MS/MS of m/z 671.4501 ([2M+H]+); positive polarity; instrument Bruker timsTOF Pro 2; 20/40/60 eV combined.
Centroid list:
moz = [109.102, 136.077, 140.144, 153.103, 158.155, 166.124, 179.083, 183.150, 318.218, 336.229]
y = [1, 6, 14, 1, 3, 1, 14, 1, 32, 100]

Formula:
C18H29N3O3
Moieties:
alcohol, methoxy, urea, pyridine
Deduced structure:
COc1cnccc1C(C)NC(=O)N(C)CC1(O)CCCCCC1
